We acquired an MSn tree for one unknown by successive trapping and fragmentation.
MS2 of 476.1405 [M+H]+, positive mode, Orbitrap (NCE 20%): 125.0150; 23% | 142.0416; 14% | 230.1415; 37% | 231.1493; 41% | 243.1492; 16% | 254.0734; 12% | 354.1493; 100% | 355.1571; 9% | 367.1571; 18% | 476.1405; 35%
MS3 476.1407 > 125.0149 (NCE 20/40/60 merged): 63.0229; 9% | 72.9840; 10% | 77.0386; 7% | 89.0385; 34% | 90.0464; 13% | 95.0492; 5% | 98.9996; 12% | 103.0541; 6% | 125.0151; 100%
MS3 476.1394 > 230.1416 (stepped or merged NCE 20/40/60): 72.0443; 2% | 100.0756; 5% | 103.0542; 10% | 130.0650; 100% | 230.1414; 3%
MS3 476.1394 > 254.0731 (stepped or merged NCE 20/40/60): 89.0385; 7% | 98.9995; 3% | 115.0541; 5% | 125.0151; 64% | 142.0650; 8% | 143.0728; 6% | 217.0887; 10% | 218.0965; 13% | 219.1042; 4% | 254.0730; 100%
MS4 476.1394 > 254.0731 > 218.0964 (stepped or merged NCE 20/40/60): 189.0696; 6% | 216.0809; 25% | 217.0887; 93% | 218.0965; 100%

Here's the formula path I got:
C23H27ClN3O4S+ -(C16H21N3O4S)-> C7H6Cl+
What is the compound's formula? C23H26ClN3O4S. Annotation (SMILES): CCN(CC)C(=O)Cn1cc(S(=O)(=O)CC(=O)NCc2ccccc2Cl)c2ccccc21.
